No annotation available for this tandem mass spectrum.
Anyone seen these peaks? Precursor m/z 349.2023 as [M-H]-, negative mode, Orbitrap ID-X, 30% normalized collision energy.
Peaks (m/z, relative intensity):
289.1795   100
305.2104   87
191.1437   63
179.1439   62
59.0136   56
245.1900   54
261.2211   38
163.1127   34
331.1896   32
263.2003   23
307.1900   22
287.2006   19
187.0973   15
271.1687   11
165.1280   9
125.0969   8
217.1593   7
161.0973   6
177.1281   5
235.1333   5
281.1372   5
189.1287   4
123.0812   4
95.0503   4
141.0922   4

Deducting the [M-H]- adduct from the precursor gives 349.2023 + 1.0073 = 350.2096 Da.
My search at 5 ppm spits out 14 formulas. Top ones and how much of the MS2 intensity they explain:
C20H30O5 +0.7 ppm, 99%
C18H32F2O2S +1.3 ppm, 85%
C14H31N4O4P +3.7 ppm, 98%
Best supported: C20H30O5, mass error +0.7 ppm, RDBE 6.
Here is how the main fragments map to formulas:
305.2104 C19H29O3-, loss of carbon dioxide (CO2)
289.1795 C18H25O3-, loss of acetic acid (C2H4O2)
191.1437 C13H19O-, loss of C7H10O4
179.1439 C12H19O-, loss of C8H10O4
59.0136 C2H3O2-, loss of C18H26O3; acetate or sugar cross-ring ion
Which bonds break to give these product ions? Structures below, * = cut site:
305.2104 *CCCCCCCC1(OC(C)=O)C=CC(=O)C1CC=CCC
191.1437 *CCCC1(*)C=CC(=O)C1CC=CCC
179.1439 *CCC1(*)C=CC(=O)C1CC=CCC
Assigned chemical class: Fatty Acyls / Eicosanoids
Output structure CCC=CCC1C(=O)C=CC1(CCCCCCCC(=O)O)OC(C)=O, formula C20H30O5.
